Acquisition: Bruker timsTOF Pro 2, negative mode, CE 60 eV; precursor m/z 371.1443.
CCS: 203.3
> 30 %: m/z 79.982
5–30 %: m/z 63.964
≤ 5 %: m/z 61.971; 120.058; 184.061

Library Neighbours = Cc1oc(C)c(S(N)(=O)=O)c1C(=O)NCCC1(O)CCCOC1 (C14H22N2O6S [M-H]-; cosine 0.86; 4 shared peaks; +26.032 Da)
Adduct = [M-H]-
Candidate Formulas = C20H24N2O3S (+2.2 ppm), C22H25ClO3 (+6.3 ppm), C13H25FN2O9 (-7.6 ppm), C14H29FN2O4S2 (-9.9 ppm); 96 CHNOPSFCl formulas within 10 ppm
Formula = C20H24N2O3S
Groups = amide; sulfonamide; benzene ring
Smiles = Cc1cc(S(N)(=O)=O)cc(C(=O)NC2CC(C)(C)c3ccccc32)c1C
